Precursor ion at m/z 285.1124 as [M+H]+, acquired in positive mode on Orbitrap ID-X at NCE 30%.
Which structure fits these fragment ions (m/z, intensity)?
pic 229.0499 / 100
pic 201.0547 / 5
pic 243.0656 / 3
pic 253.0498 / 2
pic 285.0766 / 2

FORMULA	C17H16O4
NAME	Swietenocoumarin B
SMILES	O=c1ccc2c(OC)c3ccoc3c(CC=C(C)C)c2o1
